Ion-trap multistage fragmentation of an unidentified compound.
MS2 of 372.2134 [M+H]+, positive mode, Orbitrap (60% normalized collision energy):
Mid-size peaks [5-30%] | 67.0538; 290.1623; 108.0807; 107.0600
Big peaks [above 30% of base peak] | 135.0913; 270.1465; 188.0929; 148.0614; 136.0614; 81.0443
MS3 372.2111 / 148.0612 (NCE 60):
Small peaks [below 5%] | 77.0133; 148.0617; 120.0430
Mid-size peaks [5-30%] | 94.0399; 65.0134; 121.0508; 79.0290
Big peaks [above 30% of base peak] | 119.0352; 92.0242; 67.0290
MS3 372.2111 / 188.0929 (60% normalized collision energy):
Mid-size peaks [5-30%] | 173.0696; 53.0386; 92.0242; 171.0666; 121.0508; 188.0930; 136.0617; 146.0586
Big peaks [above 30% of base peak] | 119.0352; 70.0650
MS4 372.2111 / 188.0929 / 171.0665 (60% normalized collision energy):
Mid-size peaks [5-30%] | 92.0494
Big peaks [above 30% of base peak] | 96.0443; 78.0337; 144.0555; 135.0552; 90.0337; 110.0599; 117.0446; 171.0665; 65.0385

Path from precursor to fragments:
C18H26N7O2+, minus C12H20N2O2 gives C6H6N5+
C18H26N7O2+, minus C9H16N2O2 gives C9H10N5+, minus H3N gives C9H7N4+
What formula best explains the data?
C18H25N7O2
Structure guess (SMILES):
CC(CO)(CO)Cn1cnc2c(N3CCCC(c4ccn[nH]4)C3)ncnc21
